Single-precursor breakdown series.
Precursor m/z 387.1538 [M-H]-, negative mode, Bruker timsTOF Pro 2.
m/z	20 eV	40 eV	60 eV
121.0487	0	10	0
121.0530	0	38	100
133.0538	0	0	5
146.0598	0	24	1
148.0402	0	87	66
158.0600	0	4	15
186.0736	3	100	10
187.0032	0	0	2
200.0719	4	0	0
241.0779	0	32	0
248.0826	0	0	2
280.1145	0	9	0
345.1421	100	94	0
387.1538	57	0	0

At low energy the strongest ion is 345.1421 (C19H19F2N2O2-), but at high energy 121.0530 (C7H7NO-) outgrows it.
Q: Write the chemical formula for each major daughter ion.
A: 345.1421 C19H19F2N2O2-, 186.0736 C9H10F2NO-, 158.0600 C10H8NO-, 148.0402 C8H6NO2-, 146.0598 C9H8NO-, 121.0530 C7H7NO-
Q: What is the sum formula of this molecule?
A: C21H22F2N2O3
Q: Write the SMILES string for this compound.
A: CC(=O)N1Cc2ccccc2CC1C(=O)Nc1ccc(C)c(OCC(F)F)c1
